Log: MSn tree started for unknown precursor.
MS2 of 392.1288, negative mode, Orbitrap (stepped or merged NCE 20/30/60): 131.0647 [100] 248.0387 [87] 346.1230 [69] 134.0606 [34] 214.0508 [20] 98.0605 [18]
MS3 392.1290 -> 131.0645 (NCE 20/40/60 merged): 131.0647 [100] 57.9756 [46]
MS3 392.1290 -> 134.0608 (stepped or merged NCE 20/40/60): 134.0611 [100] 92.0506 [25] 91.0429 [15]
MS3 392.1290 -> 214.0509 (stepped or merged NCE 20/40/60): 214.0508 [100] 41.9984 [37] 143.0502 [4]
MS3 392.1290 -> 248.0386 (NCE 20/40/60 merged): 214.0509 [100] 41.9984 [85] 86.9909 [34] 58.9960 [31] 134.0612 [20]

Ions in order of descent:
C18H22N3O5S- -(C13H11NO5)-> C5H11N2S-
C18H22N3O5S- -(C10H14N2O4S)-> C8H8NO-
C18H22N3O5S- -(C6H14N2O2S)-> C12H8NO3-
C18H22N3O5S- -(C6H12N2O2)-> C12H10NO3S-
ADDUCT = [M+HCOO]-
FORMULA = C17H21N3O3S
SMILES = C(C)(=O)c1ccc(NC(=O)CC2SC(=NCC)N(CC)C2=O)cc1
